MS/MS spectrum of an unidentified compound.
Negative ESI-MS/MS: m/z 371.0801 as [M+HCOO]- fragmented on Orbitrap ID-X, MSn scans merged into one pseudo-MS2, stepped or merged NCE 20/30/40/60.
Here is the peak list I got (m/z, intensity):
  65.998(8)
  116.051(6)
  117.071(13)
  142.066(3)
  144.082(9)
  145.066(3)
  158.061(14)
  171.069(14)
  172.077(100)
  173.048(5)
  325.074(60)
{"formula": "C18H15ClN2O2", "smiles": "Cc1ccc(-c2cc(CC(=O)Nc3ccc(Cl)cc3)no2)cc1"}
